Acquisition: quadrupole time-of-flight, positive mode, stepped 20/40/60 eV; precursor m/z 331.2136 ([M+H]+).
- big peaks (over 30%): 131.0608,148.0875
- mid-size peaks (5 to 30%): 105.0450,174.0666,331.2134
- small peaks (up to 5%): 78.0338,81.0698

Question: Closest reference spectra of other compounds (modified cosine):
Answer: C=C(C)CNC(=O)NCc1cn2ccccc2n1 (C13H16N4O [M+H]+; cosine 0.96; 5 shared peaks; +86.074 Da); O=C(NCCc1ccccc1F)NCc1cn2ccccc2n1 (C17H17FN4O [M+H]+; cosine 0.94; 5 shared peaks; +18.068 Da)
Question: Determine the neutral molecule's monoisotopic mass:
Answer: 330.2056
Question: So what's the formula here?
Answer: C18H26N4O2
Question: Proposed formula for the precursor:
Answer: C18H27N4O2+
Question: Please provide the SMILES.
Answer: CC(C)OC1CC(NC(=O)NCc2cn3ccccc3n2)C1(C)C
